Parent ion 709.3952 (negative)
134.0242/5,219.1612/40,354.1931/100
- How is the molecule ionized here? [2M-H]-
- Give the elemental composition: C19H25N5O2
- Proposed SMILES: CC(C)c1n[nH]c(C2CN(C(=O)Cc3ccc(=O)[nH]c3)CC2C2CC2)n1
- MS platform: Bruker timsTOF Pro 2
- CE: 40 eV
- Collision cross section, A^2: 267.8
